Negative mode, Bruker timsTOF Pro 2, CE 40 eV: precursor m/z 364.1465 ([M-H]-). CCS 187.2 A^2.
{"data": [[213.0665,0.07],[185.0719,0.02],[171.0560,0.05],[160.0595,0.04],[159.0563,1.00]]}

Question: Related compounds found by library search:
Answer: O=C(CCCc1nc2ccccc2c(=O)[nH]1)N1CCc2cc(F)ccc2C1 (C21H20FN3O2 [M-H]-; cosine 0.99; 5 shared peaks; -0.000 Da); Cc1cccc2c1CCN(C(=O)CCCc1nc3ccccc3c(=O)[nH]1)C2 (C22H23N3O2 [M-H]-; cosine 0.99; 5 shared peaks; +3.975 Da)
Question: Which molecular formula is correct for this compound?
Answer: C21H20FN3O2
Question: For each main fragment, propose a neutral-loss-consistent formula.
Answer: 213.0665 C12H9N2O2-; 171.0560 C10H7N2O-; 159.0563 C9H7N2O-
Question: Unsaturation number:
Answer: 13
Question: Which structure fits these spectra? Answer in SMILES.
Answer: O=C(CCCc1nc2ccccc2c(=O)[nH]1)N1CCc2ccc(F)cc2C1
